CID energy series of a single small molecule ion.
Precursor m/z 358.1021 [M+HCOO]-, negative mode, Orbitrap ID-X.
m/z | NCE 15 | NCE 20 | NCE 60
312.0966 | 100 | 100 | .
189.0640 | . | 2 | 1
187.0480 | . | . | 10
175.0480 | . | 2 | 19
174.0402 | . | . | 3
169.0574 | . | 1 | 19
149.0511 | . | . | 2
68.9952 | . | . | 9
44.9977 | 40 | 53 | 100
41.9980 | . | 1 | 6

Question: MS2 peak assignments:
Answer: 312.0966 C14H13F3N3O2-, 175.0480 C7H6F3N2-, 169.0574 C8H7F2N2-
Question: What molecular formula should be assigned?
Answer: C14H14F3N3O2
Question: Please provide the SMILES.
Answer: c1(CNC(=O)Cn2nc(C(F)(F)F)cc2C2CC2)ccco1
Question: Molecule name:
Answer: 2-[5-cyclopropyl-3-(trifluoromethyl)-1H-pyrazol-1-yl]-N-(2-furylmethyl)acetamide
